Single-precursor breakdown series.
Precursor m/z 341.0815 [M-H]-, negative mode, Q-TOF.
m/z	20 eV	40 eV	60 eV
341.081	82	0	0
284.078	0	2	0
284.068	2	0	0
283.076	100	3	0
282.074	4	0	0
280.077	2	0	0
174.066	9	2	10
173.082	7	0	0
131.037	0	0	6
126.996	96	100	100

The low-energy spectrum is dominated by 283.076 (C15H12ClN4-), the high-energy spectrum by 126.996 (C6H4ClO-).
Determine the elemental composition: C17H15ClN4O2
Write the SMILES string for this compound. Cn1cnnc1-c1cccc(NC(=O)COc2ccccc2Cl)c1
